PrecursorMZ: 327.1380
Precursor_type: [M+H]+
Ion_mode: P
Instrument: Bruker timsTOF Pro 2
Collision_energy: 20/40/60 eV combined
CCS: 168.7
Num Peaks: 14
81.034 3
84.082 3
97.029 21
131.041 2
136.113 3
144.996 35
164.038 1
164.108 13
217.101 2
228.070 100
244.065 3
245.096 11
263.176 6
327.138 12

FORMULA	C15H22N2O4S
SMILES	Cc1ccc(S(=O)(=O)N2CCCCC2C(=O)N2CCCC2)o1
